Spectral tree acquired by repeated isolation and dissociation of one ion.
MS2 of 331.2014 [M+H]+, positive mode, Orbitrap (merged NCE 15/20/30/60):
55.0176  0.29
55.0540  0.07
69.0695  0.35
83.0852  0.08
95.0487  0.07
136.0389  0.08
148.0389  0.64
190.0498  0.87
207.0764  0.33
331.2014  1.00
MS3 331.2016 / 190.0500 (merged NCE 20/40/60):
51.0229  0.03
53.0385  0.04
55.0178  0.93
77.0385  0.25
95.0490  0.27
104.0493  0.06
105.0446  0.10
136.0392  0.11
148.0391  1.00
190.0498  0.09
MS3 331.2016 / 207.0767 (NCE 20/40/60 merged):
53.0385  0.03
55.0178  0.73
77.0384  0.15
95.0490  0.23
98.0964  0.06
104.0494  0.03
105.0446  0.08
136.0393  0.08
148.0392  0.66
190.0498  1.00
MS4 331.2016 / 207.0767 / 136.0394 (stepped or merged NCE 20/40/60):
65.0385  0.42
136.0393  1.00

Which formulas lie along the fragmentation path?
C19H27N2O3+, minus C9H19N gives C10H8NO3+
C19H27N2O3+, minus C9H16 gives C10H11N2O3+, minus C3H5NO gives C7H6NO2+
{"formula": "C19H26N2O3", "smiles": "CC1(C)CC(C)CC(NC(=O)CCn2c(=O)oc3ccccc32)C1"}
